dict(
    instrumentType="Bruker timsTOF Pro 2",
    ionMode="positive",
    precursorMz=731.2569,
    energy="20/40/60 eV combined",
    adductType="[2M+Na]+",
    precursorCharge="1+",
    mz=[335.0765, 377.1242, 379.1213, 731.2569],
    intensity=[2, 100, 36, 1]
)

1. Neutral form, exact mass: 354.1346
2. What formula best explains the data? C17H23ClN2O4
